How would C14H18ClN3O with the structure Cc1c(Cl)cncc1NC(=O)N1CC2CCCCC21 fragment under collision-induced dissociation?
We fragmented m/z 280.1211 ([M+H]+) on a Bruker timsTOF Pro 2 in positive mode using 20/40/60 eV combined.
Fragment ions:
**s [> 30 %]** 78.034 95.086 105.045 133.040 150.066 162.067 169.017 244.145
**m [5–30 %]** 67.055 93.070 112.112 132.056 135.056 215.118 280.121
CCS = 168.1
